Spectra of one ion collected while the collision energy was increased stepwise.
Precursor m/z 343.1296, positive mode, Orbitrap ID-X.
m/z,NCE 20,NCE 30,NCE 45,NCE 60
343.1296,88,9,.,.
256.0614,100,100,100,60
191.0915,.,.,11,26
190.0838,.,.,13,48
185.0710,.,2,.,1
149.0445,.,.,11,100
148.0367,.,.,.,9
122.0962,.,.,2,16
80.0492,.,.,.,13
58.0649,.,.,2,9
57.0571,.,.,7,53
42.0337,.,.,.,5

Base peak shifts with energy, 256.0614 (C9H13F3NO2S+) first, then 149.0445 (C6H6F3N+) at the top of the ramp.
- Note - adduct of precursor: [M+H]+
- Which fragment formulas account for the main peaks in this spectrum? 256.0614 C9H13F3NO2S+; 191.0915 C9H12F3N+; 190.0838 C9H11F3N+; 149.0445 C6H6F3N+; 80.0492 C5H6N+; 57.0571 C3H7N+
- Based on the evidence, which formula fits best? C13H21F3N2O3S
- Please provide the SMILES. CC(C)NC(=O)CN1CC2C(C(F)(F)F)(CCCS2(=O)=O)C1
